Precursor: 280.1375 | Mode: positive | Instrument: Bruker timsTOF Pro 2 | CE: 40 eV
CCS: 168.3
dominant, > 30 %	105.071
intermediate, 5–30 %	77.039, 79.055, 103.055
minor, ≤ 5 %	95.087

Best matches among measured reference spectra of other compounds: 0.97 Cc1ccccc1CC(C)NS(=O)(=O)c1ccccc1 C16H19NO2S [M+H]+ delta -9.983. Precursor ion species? [M+H-H2O]+. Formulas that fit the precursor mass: C15H23NO3S (+3.1 ppm), C11H22F2N3O2P (-3.3 ppm), C13H20FN5S (-5.2 ppm), C14H26Cl2FN (-6.2 ppm), C12H19N5O4 (-9.8 ppm); 20 CHNOPSFCl formulas within 10 ppm. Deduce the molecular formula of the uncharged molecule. C15H23NO3S. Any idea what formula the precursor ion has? C15H22NO2S+. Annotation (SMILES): Cc1ccc(S(=O)(=O)NC2CCCCCC2O)c(C)c1. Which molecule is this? N-[(1R,2R)-2-hydroxycycloheptyl]-2,4-dimethylbenzene-1-sulfonamide.
